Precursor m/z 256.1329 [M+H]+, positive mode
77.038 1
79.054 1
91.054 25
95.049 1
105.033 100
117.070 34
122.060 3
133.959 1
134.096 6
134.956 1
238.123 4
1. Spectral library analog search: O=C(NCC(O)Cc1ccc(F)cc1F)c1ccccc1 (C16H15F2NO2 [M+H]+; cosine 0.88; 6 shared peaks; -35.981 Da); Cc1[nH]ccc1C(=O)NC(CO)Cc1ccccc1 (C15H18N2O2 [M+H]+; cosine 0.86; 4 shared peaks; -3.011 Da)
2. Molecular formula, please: C16H17NO2
3. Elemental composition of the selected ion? C16H18NO2+
4. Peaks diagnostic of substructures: 105.033 = benzoyl, 91.054 = benzyl/tropylium
5. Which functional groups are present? amide, alcohol, benzene ring
6. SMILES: O=C(NC(CO)Cc1ccccc1)c1ccccc1
7. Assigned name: N-benzoylphenylalaninol
8. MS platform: Orbitrap ID-X
9. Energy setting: 30% (normalized)
